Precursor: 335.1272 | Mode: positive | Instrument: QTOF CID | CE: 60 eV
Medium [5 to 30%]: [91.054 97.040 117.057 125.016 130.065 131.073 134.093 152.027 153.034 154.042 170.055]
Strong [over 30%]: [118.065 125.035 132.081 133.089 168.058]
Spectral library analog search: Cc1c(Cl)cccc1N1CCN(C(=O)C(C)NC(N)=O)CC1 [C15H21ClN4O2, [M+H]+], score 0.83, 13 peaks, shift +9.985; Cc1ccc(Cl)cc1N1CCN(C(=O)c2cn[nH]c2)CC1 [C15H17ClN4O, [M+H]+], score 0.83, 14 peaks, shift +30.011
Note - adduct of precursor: [M+H]+
Formulas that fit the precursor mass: C16H19ClN4O2 (+0.8 ppm), C15H19N4O3P (+1.3 ppm), C10H19F4N4O2P (+5.2 ppm); 75 CHNOPSFCl formulas within 10 ppm
Best-fit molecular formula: C16H19ClN4O2
Major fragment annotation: 168.058 C9H11ClN+, 133.089 C9H11N+, 125.035 C5H5N2O2+
Calc. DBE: 9
Structure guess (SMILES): Cc1c(Cl)cccc1N1CCN(C(=O)c2c[nH]c(=O)n2C)CC1
Assigned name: 5-[4-(3-chloro-2-methylphenyl)piperazine-1-carbonyl]-1-methyl-2,3-dihydro-1H-imidazol-2-one
